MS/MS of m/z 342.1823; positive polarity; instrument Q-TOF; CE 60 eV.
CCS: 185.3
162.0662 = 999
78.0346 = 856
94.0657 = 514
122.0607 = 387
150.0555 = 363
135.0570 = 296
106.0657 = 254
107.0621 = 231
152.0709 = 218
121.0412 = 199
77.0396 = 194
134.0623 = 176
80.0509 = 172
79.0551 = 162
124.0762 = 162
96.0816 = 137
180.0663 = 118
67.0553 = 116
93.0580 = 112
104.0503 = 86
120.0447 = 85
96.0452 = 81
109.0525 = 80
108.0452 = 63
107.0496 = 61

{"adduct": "[M+H]+", "formula": "C19H23N3O3", "fragments": "162.0662 C8H8N3O+, 150.0555 C8H8NO2+, 135.0570 C7H7N2O+, 122.0607 C7H8NO+, 107.0621 C6H7N2+, 106.0657 C7H8N+, 94.0657 C6H8N+, 78.0346 C5H4N+", "smiles": "O=C(c1coc(C2CCOCC2)n1)N(c1ccccn1)C1CCCC1"}
